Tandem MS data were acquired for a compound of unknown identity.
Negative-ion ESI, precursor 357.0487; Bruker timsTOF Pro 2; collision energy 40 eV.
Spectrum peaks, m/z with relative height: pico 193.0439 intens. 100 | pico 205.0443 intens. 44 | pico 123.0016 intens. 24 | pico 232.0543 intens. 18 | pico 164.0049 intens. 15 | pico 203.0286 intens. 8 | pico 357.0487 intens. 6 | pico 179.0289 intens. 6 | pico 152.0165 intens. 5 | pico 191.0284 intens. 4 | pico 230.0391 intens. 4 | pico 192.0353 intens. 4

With [M-H]- as the ion type, we get M = 357.0487 + 1.0073 = 358.0560.
156 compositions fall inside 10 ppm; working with C16H14N4O2S2 (+0.4 ppm; RDBE 12).
Reading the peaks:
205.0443 C10H9N2OS-, loss of C6H4N2OS
193.0439 C9H9N2OS-, loss of C7H4N2OS
192.0353 C9H8N2OS-, loss of C7H5N2OS
191.0284 C9H7N2OS-, loss of C7H6N2OS
179.0289 C8H7N2OS-, loss of C8H6N2OS
164.0049 C7H4N2OS-, loss of C9H9N2OS
123.0016 C5H3N2S-, loss of C11H10N2O2S
Spectrum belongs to 5,6-dimethyl-2-{2-[3-(thiophen-2-yl)-1,2,4-oxadiazol-5-yl]ethyl}-1H,4H-thieno[2,3-d]pyrimidin-4-one (C16H14N4O2S2); structure given as Cc1sc2[nH]c(CCc3nc(-c4cccs4)no3)nc(=O)c2c1C.
